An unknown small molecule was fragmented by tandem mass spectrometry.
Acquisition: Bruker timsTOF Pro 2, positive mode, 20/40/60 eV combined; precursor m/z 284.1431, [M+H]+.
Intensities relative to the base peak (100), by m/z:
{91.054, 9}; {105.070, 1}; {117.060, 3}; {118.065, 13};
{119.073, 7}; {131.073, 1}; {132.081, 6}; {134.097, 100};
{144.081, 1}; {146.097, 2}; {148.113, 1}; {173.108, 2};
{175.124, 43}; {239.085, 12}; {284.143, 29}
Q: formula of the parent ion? C13H22N3O2S+
Ion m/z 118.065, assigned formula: C8H8N+
Deduce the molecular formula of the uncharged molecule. C13H21N3O2S
Output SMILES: Cc1ccccc1N1CCN(S(=O)(=O)N(C)C)CC1
Name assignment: N,N-dimethyl-4-(2-methylphenyl)piperazine-1-sulfonamide
